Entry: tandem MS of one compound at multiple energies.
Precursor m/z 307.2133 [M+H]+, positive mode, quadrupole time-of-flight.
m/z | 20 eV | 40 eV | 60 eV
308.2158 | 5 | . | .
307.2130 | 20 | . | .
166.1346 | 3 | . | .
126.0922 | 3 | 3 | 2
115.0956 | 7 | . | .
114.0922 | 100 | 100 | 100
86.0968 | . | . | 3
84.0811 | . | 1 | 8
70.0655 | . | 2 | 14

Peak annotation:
114.0922 C6H12NO+, 70.0655 C4H8N+
Formula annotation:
C16H26N4O2
Annotation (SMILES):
CC(C(=O)N1CCCCC1Cn1cccn1)N1CCOCC1
